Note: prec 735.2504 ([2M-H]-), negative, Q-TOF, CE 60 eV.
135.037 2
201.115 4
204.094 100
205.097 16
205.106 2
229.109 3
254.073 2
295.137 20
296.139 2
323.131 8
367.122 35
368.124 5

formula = C19H17FN4O3
fragments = 367.122 C19H16FN4O3-; 295.137 C17H16FN4-; 204.094 C11H11FN3-
smiles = CC(C)c1nc(C(=O)Nc2ccccc2C(=O)O)nn1-c1cccc(F)c1
